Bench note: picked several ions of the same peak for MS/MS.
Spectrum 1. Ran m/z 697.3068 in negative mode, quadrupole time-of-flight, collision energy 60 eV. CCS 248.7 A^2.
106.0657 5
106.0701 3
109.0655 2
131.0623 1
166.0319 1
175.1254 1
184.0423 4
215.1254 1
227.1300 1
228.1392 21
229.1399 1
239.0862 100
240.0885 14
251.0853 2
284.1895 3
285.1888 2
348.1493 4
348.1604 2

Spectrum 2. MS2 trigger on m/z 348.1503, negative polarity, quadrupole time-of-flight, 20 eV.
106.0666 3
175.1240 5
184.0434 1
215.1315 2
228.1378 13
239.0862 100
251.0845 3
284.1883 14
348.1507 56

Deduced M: 349.1570 from 697.3068 as [2M-H]-, 349.1576 from 348.1503 as [M-H]-.
formula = C16H23N5O2S
fragments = from the [2M-H]- precursor, 239.0862 C11H15N2O2S-
smiles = CCc1nc(CNc2ccc(C)c(S(=O)(=O)NC3CC3)c2C)n[nH]1
name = N-cyclopropyl-3-{[(5-ethyl-1H-1,2,4-triazol-3-yl)methyl]amino}-2,6-dimethylbenzene-1-sulfonamide
